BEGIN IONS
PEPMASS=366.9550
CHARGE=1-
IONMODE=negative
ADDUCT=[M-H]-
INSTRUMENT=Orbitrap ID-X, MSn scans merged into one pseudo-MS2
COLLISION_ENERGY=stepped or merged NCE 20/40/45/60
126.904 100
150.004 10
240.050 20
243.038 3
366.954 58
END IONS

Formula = C11H8F3IN2O
Precursor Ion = C11H7F3IN2O-
Fragments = 240.050 C11H7F3N2O-; 150.004 C4HF3N2O-; 126.904 I-
Neutral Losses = I (an iodine radical) to 240.050
Smiles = Cc1cc(I)ccc1-n1[nH]c(C(F)(F)F)cc1=O
